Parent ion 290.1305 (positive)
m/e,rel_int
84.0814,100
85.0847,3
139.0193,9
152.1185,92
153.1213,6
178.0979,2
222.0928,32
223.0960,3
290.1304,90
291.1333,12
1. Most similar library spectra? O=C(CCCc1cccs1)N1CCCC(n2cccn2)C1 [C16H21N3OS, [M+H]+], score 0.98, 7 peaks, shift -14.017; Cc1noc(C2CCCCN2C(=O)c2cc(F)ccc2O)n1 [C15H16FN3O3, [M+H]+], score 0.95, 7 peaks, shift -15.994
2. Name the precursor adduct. [M+H]+
3. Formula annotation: C15H16FN3O2
4. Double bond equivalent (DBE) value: 9
5. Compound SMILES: O=C(c1c(O)cccc1F)N1CCCC(n2cccn2)C1
6. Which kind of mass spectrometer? Bruker timsTOF Pro 2
7. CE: 20 eV
